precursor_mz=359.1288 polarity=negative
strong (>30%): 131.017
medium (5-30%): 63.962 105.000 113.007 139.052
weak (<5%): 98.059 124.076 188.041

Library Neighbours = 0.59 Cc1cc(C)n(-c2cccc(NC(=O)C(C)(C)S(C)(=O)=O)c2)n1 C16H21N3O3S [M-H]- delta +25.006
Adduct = [M+HCOO]-
Neutral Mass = 314.1300
Formula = C14H22N2O4S
Precursor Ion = C15H23N2O6S-
Fragments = 139.052 C6H7N2O2-, 131.017 C5H7O2S-, 124.076 C7H10NO-, 113.007 C5H5OS-, 105.000 C3H5O2S-, 63.962 O2S-
Smiles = CNC(=O)CC1CS(=O)(=O)CCN1C(=O)C#CC(C)(C)C
Instrument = Bruker timsTOF Pro 2
Collision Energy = 40 eV
Ccs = 181.6
